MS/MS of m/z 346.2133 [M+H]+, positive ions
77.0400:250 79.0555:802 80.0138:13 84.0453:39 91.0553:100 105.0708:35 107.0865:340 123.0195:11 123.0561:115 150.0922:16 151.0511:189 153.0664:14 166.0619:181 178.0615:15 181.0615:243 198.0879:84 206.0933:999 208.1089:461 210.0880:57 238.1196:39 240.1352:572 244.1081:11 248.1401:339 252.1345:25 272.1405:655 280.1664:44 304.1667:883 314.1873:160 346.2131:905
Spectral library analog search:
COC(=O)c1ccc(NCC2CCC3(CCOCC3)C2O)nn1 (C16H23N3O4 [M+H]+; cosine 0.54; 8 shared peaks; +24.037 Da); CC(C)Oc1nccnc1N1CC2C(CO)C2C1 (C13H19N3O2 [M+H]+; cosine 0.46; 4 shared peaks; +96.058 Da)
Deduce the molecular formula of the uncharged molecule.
C19H27N3O3
Give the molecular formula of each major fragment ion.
304.1667 C16H22N3O3+; 272.1405 C15H18N3O2+; 240.1352 C11H18N3O3+; 206.0933 C10H12N3O2+; 79.0555 C6H7+
Propose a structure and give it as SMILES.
C(=O)(c1ccc(=O)n(CCOC)n1)N(CC1CC2C=CC1C2)C(C)C
Instrument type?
Bruker timsTOF Pro 2
Which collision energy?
stepped 20/40/60 eV
CCS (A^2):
186.6
